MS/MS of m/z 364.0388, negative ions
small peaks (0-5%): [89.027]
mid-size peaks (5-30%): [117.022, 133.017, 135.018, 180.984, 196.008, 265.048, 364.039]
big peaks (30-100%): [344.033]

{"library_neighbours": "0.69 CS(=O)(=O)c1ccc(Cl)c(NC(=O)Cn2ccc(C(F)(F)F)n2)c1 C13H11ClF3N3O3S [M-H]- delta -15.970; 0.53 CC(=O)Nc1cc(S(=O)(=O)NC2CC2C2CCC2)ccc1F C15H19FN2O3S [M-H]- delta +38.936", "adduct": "[M-H]-", "candidate_formulas": "C13H11F4N3O3S (+1.0 ppm), C11H22ClFNO3PS2 (+2.6 ppm), C10H19Cl2FN3O4P (-3.7 ppm), C16H14ClFN3O2P (-9.7 ppm); 138 CHNOPSFCl formulas within 10 ppm", "formula": "C13H11F4N3O3S", "neutral_losses": "FH (hydrogen fluoride) to 344.033", "smiles": "CS(=O)(=O)c1ccc(F)c(NC(=O)Cn2ccc(C(F)(F)F)n2)c1", "name": "N-(2-fluoro-5-methanesulfonylphenyl)-2-[3-(trifluoromethyl)-1H-pyrazol-1-yl]acetamide", "instrument": "Bruker timsTOF Pro 2", "collision_energy": "stepped 20/40/60 eV", "ccs": "178.4"}
